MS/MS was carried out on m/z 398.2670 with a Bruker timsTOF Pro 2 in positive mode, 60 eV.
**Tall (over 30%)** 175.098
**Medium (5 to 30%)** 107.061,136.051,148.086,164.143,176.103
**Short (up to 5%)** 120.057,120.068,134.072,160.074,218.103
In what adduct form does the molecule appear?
[M+H]+
To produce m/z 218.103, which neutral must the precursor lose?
C11H20N2
State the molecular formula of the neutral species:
C21H31N7O
Inferred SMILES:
Cn1ccnc1C(NC(=O)NCC1(N)C2CC3CC(C2)CC1C3)c1nccn1C
Compound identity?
1-[(2-aminoadamantan-2-yl)methyl]-3-[bis(1-methyl-1H-imidazol-2-yl)methyl]urea
